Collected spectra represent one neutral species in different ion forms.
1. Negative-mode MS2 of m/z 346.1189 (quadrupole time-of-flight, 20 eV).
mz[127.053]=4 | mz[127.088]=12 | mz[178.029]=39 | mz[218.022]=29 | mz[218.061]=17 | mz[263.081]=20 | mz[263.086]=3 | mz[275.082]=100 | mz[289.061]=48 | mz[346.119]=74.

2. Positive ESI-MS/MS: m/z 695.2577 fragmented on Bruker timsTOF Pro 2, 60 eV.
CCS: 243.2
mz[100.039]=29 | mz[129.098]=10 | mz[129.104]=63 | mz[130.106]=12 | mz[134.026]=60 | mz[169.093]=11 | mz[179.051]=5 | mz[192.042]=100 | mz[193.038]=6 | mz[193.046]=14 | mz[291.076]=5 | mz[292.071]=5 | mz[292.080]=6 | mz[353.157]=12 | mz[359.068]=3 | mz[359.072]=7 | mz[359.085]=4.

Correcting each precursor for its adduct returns 347.1262 from 346.1189 as [M-H]-; 347.1252 from 695.2577 as [2M+H]+.
Formula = C15H17F4N3O2
Fragments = from the [2M+H]+ precursor, 192.042 C8H6F4N+, 129.104 C6H13N2O+, 100.039 C4H6NO2+
Smiles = CN(CC(=O)NC1CC1)C(=O)CNc1ccc(F)c(C(F)(F)F)c1
Name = N-[(cyclopropylcarbamoyl)methyl]-2-{[4-fluoro-3-(trifluoromethyl)phenyl]amino}-N-methylacetamide
